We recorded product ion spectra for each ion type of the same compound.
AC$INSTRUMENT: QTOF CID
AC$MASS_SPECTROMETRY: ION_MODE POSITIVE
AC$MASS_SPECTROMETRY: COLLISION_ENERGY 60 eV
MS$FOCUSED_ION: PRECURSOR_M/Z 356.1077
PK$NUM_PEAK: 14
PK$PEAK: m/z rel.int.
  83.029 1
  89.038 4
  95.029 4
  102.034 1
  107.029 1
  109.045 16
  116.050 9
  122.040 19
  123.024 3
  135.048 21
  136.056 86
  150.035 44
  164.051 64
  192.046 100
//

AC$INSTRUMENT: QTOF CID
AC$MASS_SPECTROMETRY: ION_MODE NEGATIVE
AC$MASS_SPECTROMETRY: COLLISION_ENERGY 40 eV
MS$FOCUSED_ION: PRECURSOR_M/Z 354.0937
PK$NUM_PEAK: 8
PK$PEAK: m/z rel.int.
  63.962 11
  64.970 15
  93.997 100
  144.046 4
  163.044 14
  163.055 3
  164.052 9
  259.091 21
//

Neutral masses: 355.1004 from 356.1077 as [M+H]+; 355.1010 from 354.0937 as [M-H]-.
Question: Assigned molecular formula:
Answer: C15H18FN3O4S
Question: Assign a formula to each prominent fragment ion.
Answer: from the [M+H]+ precursor, 192.046 C10H7FNO2+; 164.051 C9H7FNO+; 150.035 C8H5FNO+; 136.056 C8H7FN+; 135.048 C5H11O2S+
Question: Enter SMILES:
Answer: N(C)S(=O)(=O)C1CCN(C(=O)c2cc3c(cc2F)NC(=O)CC3)C1
